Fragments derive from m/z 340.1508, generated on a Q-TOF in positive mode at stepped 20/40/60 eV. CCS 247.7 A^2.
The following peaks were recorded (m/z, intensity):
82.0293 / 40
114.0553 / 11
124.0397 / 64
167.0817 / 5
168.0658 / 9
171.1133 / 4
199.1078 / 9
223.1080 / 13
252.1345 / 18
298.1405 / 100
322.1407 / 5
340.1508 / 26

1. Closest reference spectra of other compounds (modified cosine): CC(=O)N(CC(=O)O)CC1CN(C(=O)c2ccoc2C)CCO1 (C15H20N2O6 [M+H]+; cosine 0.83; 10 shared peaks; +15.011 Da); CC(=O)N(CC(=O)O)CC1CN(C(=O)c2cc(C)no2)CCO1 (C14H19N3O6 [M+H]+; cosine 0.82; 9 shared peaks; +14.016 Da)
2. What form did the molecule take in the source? [M+H]+
3. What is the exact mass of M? 339.1430
4. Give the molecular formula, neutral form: C15H21N3O6
5. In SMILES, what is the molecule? CC(=O)N(CC(=O)O)CC1CN(C(=O)c2c(C)noc2C)CCO1
